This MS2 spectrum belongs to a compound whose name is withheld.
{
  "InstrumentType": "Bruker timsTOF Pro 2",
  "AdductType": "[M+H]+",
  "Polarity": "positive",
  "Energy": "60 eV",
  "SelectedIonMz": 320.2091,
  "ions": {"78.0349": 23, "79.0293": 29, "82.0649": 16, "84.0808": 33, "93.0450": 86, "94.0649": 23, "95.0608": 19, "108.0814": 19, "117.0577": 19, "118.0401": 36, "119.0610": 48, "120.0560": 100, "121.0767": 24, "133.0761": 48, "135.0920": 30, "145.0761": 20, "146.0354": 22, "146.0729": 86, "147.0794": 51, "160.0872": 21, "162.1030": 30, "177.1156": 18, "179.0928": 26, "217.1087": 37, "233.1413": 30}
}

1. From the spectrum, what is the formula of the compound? C16H25N5O2
2. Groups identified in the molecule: amide, lactam, piperazine
3. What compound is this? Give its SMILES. CCNC(=O)c1ccc(N2CC(=O)N(C(C)C)C(C)(C)C2)nn1
